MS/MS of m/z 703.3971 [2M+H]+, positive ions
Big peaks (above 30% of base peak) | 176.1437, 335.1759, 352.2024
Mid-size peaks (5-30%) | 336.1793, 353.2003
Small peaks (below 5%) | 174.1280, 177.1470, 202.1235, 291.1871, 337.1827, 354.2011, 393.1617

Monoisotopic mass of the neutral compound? 351.1947
What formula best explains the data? C21H25N3O2
Precursor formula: C42H51N6O4+
Q: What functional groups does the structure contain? amide; urea; benzene ring; piperidine
Putative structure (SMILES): C(=O)(NCc1cccc(C(N)=O)c1)N1CCCC(Cc2ccccc2)C1
Instrument: Bruker timsTOF Pro 2
Collision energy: 40 eV
CCS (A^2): 255.2
